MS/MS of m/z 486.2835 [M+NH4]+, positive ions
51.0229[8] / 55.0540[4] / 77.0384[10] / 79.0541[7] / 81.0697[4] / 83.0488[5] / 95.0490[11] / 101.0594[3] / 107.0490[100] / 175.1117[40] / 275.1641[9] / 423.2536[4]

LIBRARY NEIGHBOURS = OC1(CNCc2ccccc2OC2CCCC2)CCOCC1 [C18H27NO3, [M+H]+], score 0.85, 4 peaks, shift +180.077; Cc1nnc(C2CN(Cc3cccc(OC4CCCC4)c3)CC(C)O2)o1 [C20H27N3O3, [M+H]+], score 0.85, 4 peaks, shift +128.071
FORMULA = C28H36O6
FRAGMENTS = 275.1641 C17H23O3+, 175.1117 C12H15O+, 95.0490 C6H7O+, 77.0384 C6H5+, 51.0229 C4H3+
DIAGNOSTIC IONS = 77.0384 = phenyl
CLASS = Diphenylmethanes
SMILES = CCC(C)(Oc1ccc(C2(c3ccc(OC(C)(CC)C(=O)O)cc3)CCCCC2)cc1)C(=O)O
NAME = clinofibrate
INSTRUMENT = Orbitrap ID-X, MSn scans merged into one pseudo-MS2
COLLISION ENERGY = NCE 20/30/40/60 merged
